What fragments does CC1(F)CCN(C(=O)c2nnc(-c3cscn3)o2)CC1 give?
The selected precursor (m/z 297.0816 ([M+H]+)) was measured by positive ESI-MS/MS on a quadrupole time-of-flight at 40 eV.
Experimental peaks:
Intense (30-100%): 144.0822, 81.0700. Moderate (5-30%): 73.0451, 79.0544, 102.0350, 154.0070, 151.9915, 124.0757, 82.0653, 101.0764. Faint (0-5%): 96.0806.
